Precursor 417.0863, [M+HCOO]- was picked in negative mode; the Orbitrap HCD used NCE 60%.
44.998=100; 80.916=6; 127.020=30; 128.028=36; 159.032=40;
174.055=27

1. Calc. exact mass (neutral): 372.0877
2. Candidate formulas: C19H17ClN2O4 (+1.1 ppm), C20H13ClN6 (-2.5 ppm), C15H21ClF3O3P (+3.2 ppm); 74 CHNOPSFCl formulas within 5 ppm
3. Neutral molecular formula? C19H17ClN2O4
4. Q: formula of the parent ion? C20H18ClN2O6-
5. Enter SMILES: COc1cccc(-c2cc(CNC(=O)c3cc(Cl)ccc3OC)no2)c1
